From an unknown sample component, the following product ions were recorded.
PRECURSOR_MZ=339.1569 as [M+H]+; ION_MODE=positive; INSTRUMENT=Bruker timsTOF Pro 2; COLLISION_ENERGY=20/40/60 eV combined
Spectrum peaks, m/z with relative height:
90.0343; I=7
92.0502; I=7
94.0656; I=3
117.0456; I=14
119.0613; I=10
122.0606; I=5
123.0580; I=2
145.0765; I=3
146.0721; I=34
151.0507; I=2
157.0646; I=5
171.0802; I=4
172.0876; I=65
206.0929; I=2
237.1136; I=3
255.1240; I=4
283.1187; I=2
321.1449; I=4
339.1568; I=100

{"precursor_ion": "C17H19N6O2+", "formula": "C17H18N6O2", "groups": "lactam; nitrile; pyridine", "smiles": "Cc1ccc(C#N)c(N2CC(N3CC(c4nc(C)no4)CC3=O)C2)n1", "name": "6-methyl-2-{3-[4-(3-methyl-1,2,4-oxadiazol-5-yl)-2-oxopyrrolidin-1-yl]azetidin-1-yl}pyridine-3-carbonitrile"}
